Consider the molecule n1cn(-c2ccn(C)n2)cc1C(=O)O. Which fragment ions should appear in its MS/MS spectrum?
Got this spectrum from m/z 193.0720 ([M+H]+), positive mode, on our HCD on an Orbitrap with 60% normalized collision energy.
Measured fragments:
108.0553:100,193.0719:17,81.0444:14,120.0554:14,106.0397:10,54.0336:9,42.0337:7,79.0287:7,67.0287:5,93.0444:4,52.0180:4,126.0660:4,82.0522:4,68.0128:4,123.0662:3,53.0384:3,175.0613:3,55.0414:2,147.0663:2
